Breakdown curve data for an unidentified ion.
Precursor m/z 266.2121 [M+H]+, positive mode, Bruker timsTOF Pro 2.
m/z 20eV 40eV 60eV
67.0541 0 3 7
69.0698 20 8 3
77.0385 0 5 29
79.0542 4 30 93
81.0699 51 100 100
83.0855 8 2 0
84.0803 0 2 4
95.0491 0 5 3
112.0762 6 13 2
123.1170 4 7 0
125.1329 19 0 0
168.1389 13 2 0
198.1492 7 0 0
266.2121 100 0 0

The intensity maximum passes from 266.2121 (C16H28NO2+) at low energy to 81.0699 (C6H9+) at high energy.
What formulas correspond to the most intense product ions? 168.1389 C10H18NO+, 125.1329 C9H17+, 112.0762 C6H10NO+, 81.0699 C6H9+, 79.0542 C6H7+, 77.0385 C6H5+, 69.0698 C5H9+
Chemical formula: C16H27NO2
Structural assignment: CC(C)=CC1C(C(=O)NC2CCC(O)CC2)C1(C)C
